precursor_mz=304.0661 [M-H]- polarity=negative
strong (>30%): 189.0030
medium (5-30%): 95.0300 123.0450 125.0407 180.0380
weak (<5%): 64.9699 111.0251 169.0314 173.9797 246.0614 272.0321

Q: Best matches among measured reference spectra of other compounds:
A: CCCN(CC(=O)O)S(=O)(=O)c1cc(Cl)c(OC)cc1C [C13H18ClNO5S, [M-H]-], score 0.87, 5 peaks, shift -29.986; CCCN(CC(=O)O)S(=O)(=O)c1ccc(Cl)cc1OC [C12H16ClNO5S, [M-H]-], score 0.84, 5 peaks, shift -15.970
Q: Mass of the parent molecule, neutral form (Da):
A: 305.0733
Q: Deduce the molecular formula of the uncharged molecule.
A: C12H16FNO5S
Q: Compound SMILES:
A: CCCN(CC(=O)O)S(=O)(=O)c1ccc(OC)c(F)c1
Q: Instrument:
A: Orbitrap ID-X
Q: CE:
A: NCE 30%
